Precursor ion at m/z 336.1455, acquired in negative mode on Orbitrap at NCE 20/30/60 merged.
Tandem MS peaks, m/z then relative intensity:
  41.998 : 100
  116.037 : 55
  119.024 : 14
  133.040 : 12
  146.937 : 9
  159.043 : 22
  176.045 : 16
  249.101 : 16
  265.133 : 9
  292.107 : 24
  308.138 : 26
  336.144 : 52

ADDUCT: [M-H]-
FORMULA: C18H19N5O2
SMILES: CC(C)(C)c1ccc(Oc2nnnn2-c2ccc(C(N)=O)cc2)cc1
NAME: 4-[5-(4-tert-butylphenoxy)-1H-tetraazol-1-yl]benzamide
